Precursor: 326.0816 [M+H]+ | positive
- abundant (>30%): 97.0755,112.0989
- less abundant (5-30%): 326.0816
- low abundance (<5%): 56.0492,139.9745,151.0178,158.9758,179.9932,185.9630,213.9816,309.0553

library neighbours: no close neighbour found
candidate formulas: C21H11NO3 (+1.3 ppm), C15H17Cl2N3O (-1.7 ppm), C11H9F2N7O3 (+2.6 ppm), C9H11F4N7S (+3.2 ppm); 35 CHNOPSFCl formulas within 5 ppm
formula: C15H17Cl2N3O
precursor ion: C15H18Cl2N3O+
fragments: 213.9816 C9H6Cl2NO+, 158.9758 C7H5Cl2+, 112.0989 C6H12N2+, 97.0755 C5H9N2+
smiles: COc1c(C(C#N)N2N=C(C)CC2(C)C)ccc(Cl)c1Cl
instrument: Orbitrap ID-X
collision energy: NCE 20/30/60 merged
